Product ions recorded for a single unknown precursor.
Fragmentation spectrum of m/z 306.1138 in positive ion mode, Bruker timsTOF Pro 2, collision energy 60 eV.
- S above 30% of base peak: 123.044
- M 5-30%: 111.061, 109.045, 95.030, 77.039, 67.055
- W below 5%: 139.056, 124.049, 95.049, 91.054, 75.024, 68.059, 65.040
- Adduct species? [M+H]+
- Predicted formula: C16H16FNO4
- Resolved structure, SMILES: Cc1cc(C)c(C(=O)NC(C(=O)O)c2ccc(F)c(C)c2)o1
